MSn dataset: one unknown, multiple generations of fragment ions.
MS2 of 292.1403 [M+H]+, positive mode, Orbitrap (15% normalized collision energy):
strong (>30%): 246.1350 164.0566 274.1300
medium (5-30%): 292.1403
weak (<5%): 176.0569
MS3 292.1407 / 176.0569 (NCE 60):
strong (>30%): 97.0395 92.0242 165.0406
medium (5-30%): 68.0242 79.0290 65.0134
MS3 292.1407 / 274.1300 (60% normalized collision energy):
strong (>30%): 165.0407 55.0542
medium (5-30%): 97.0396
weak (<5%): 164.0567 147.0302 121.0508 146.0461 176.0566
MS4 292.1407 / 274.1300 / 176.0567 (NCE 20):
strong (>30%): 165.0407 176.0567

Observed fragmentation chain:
C13H18N5O3+, minus C6H12O2 gives C7H6N5O+
C13H18N5O3+, minus H2O gives C13H16N5O2+, minus C6H10O gives C7H6N5O+
1. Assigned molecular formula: C13H17N5O3
2. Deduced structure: CCC(CC)(CNC(=O)c1nc2ncccn2n1)C(=O)O
